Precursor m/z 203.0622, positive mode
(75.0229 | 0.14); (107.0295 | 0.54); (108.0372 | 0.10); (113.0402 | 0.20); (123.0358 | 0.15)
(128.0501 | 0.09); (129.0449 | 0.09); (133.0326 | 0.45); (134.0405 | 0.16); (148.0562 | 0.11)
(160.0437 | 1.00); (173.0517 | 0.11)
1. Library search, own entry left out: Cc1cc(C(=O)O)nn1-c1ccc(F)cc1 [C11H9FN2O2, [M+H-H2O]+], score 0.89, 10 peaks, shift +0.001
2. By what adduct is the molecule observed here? [M+H-H2O]+
3. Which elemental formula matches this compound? C11H9FN2O2
4. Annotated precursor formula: C11H8FN2O+
5. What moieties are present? carboxylic acid, benzene ring, pyrazole, aryl fluoride
6. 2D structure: Cc1cc(C(=O)O)nn1-c1cccc(F)c1
7. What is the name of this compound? 1-(3-fluorophenyl)-5-methyl-1H-pyrazole-3-carboxylic acid
8. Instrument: Orbitrap ID-X
9. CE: NCE 60
